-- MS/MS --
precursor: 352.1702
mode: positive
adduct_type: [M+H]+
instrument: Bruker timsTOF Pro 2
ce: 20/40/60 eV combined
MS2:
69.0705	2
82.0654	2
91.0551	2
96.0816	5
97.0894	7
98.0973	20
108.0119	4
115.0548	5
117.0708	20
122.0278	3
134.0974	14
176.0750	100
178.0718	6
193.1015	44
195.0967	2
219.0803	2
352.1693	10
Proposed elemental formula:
C17H25N3O3S
Compound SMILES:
CS(=O)(=O)N1CCC(CNC(=O)NC2Cc3ccccc3C2)CC1
